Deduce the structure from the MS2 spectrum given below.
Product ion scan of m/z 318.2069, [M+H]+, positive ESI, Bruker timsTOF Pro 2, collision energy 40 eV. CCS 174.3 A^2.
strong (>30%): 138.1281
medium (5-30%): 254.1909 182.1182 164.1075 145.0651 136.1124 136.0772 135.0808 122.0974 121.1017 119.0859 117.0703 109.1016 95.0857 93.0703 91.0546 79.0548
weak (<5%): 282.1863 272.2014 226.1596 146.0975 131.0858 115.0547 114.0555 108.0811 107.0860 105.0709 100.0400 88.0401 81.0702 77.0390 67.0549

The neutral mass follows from [M+H]+ as 318.2069 - 1.0073 = 317.1996 Da.
Searched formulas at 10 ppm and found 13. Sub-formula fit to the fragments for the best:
C19H27NO3 +1.7 ppm, 87%
C13H28N5O2P +4.9 ppm, 79%
C17H24FN5 -6.1 ppm, 71%
C12H24FN7O2 +6.5 ppm, 80%
C14H25F2N5O -9.8 ppm, 74%
C19H27NO3 accounts for m/z 254.1909 as C18H24N+, something the runner-up C12H24FN7O2 cannot do.
Fragment-based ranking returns C19H27NO3; error = +1.7 ppm, RDBE = 7.
Sub-formulas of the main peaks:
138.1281 C9H16N+, loss of C10H12O3
136.0772 C8H10NO+, loss of C11H18O2
135.0808 C9H11O+, loss of C10H17NO2
122.0974 C8H12N+, loss of C11H16O3
117.0703 C9H9+, loss of C10H19NO3
109.1016 C8H13+, loss of C11H15NO3
93.0703 C7H9+, loss of C12H19NO3
Portions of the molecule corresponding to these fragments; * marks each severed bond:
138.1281 *N1CCC2(*)CCCCC2C1
135.0808 *C(C)(O)Cc1ccccc1
117.0703 *C(*)(C)Cc1ccccc1
93.0703 *Cc1ccccc1
Taken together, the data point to c1ccc(CC(C)(O)C(=O)N2CCC3(O)CCCCC3C2)cc1 (C19H27NO3).
